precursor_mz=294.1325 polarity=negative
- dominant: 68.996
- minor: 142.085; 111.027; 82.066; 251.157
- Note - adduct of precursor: [M-H]-
- What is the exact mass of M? 295.1395
- Suggest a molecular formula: C13H20F3NO3
- Number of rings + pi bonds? 3
- Predicted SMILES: CC1C(C(=O)O)CCCN1C(=O)CC(C)(C)C(F)(F)F
- Which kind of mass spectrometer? Bruker timsTOF Pro 2
- Collision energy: 60 eV
- Collision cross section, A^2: 168.2
